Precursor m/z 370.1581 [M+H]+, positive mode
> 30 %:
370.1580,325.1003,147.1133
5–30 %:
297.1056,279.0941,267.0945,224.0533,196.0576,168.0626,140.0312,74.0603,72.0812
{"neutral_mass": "369.1500", "formula": "C17H21F2N3O4", "fragments": "325.1003 C15H15F2N2O4+, 297.1056 C14H15F2N2O3+, 279.0941 C14H13F2N2O2+, 267.0945 C13H13F2N2O2+, 224.0533 C11H8F2NO2+, 196.0576 C10H8F2NO+, 147.1133 C6H15N2O2+, 72.0812 C4H10N+", "smiles": "CN(C)CCN(CC(=O)O)C(=O)C1CCN(c2ccc(F)c(F)c2)C1=O", "instrument": "Bruker timsTOF Pro 2", "collision_energy": "stepped 20/40/60 eV", "ccs": "182.1"}
